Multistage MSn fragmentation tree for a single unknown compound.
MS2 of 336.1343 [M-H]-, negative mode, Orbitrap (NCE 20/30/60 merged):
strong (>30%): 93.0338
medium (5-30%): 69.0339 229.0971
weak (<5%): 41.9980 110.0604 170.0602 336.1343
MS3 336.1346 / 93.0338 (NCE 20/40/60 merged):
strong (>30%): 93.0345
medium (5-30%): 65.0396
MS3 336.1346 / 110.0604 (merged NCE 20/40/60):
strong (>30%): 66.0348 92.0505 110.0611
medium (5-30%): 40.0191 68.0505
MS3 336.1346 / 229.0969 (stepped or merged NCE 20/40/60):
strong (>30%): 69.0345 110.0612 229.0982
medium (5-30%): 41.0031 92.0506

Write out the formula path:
C19H18N3O3-, minus C13H13N3O2 gives C6H5O-
C19H18N3O3-, minus C13H10N2O2 gives C6H8NO-
C19H18N3O3-, minus C6H5NO gives C13H13N2O2-
FORMULA	C19H19N3O3
NAME	2-(3,5-DIMETHYL-1,2-OXAZOL-4-YL)-N-[(2-PHENOXYPYRIDIN-3-YL)METHYL]ACETAMIDE
SMILES	Cc1noc(C)c1CC(=O)NCc1cccnc1Oc1ccccc1
